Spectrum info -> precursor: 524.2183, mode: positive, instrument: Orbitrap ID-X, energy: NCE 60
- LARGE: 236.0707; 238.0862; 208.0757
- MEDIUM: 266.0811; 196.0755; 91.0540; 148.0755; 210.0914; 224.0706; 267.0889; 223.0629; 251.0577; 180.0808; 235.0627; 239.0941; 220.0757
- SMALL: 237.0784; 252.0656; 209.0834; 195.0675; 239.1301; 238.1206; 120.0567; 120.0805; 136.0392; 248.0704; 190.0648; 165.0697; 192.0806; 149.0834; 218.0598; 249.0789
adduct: [M+H]+
formula: C31H29N3O5
smiles: COc1ccc(C2Nc3cccc(O)c3C(=O)N2Cc2ccccc2)cc1COc1ccc(NC(C)=O)cc1
